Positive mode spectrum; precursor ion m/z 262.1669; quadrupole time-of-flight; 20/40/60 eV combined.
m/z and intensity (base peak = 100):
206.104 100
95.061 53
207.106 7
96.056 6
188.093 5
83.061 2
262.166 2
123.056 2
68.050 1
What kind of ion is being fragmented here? [M+H]+
Which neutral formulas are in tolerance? C10H20FN5O2 (-1.8 ppm), C13H19N5O (+2.5 ppm), C11H24N3O2P (-3.8 ppm), C12H23NO5 (+7.7 ppm); 7 CHNOPSFCl formulas within 10 ppm
Identify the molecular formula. C13H19N5O
Substructures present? amide, pyrazole
Identity: N-(1-tert-butyl-1H-pyrazol-4-yl)-2-(4-methyl-1H-pyrazol-1-yl)acetamide
Deduced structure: Cc1cnn(CC(=O)Nc2cnn(C(C)(C)C)c2)c1
